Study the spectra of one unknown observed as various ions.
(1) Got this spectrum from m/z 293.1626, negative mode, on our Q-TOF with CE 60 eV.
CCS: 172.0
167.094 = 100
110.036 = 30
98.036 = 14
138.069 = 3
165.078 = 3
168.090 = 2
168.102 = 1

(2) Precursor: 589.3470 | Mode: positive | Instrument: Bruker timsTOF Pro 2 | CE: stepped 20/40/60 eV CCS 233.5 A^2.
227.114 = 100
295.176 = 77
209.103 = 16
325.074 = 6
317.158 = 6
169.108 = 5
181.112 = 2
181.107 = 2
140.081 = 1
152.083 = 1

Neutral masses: 294.1699 from 293.1626 as [M-H]-; 294.1699 from 589.3470 as [2M+H]+.
Deduce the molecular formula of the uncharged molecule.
C14H22N4O3
Main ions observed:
from the [2M+H]+ precursor, 295.176 C14H23N4O3+, 227.114 C9H15N4O3+, 209.103 C9H13N4O2+, 169.108 C7H13N4O+
SMILES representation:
O=C(COC1CCCC1)N1CCCC(c2nc(=O)[nH][nH]2)C1
